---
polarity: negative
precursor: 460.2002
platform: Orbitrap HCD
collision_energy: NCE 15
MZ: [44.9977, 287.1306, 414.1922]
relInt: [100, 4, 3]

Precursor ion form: [M+HCOO]-
Formula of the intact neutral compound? C21H26FN5O3
Any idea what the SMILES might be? COc1ccc(-c2ncnc(N3CCN(C(=O)NC4CCOCC4)CC3)c2F)cc1
